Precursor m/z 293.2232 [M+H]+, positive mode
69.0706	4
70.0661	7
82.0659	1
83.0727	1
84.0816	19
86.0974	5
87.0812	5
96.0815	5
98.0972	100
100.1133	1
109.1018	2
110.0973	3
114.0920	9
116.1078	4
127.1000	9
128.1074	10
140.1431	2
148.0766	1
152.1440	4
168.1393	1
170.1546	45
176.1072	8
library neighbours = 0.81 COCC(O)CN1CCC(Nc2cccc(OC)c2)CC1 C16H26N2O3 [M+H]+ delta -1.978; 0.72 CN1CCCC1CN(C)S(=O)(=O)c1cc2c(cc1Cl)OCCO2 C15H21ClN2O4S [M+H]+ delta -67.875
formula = C17H28N2O2
precursor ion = C17H29N2O2+
fragments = 170.1546 C10H20NO+, 98.0972 C6H12N+, 84.0816 C5H10N+
groups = alcohol; methoxy; tertiary amine; aniline nitrogen; benzene ring; piperidine
smiles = c1(OC)cccc(NC2CCN(CC(O)C(C)C)CC2)c1
instrument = Bruker timsTOF Pro 2
collision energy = 40 eV
ccs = 177.5
